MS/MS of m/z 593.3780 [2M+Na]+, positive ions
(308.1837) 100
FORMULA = C15H27NO4
RDBE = 3
INSTRUMENT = Bruker timsTOF Pro 2
COLLISION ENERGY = 20 eV
CCS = 243.1
